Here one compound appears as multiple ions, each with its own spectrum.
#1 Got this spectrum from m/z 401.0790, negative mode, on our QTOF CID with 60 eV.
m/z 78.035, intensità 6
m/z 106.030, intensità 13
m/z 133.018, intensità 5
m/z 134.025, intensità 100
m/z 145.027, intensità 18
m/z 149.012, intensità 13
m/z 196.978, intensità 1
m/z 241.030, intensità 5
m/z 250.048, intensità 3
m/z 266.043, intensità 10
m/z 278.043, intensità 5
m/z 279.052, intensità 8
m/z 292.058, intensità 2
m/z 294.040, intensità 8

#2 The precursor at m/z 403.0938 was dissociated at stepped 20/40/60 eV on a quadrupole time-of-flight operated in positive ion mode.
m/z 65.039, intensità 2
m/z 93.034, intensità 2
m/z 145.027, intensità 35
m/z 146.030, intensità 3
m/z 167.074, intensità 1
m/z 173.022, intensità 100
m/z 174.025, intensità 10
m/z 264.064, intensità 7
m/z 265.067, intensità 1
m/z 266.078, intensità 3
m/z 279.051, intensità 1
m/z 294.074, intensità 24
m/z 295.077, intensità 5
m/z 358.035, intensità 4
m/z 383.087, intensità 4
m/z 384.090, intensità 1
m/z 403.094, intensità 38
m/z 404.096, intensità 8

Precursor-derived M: 402.0863 from 401.0790 as [M-H]-, 402.0865 from 403.0938 as [M+H]+.
- MolecularFormula: C17H17F3N2O4S
- Can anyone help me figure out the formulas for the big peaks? from the [M+H]+ precursor, 383.087 C17H17F2N2O4S+; 294.074 C15H11F3NO2+; 264.064 C14H9F3NO+; 173.022 C8H4F3O+; 145.027 C7H4F3+
- Proposed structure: c1c(NC(=O)c2ccc(C(F)(F)F)cc2)ccc(OC)c1S(=O)(=O)N(C)C
- Identified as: N-[3-(dimethylsulfamoyl)-4-methoxyphenyl]-4-(trifluoromethyl)benzamide
